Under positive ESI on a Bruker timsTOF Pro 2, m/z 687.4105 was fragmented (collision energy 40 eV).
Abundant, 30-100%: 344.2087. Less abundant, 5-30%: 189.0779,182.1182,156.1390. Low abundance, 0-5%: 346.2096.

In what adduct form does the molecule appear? [2M+H]+. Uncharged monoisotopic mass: 343.2008. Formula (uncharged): C18H25N5O2. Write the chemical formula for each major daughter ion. 344.2087 C18H26N5O2+, 189.0779 C9H9N4O+, 182.1182 C10H16NO2+, 156.1390 C9H18NO+. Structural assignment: c1(C)nn(C)c2ncc(NC(=O)N3CCCC3C3CCOCC3)cc12. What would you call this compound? N-{1,3-dimethyl-1H-pyrazolo[3,4-b]pyridin-5-yl}-2-(oxan-4-yl)pyrrolidine-1-carboxamide.
